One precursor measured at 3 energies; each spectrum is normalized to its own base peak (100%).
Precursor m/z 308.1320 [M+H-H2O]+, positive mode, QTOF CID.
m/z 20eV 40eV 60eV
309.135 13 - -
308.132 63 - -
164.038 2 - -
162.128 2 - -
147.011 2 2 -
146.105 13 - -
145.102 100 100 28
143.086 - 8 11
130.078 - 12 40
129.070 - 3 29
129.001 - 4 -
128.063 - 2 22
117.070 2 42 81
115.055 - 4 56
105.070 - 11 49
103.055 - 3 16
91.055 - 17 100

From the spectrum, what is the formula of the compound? C17H16FN5O. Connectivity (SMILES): C(=O)(NCc1ccccn1)Nc1ccnn1Cc1ccccc1F.
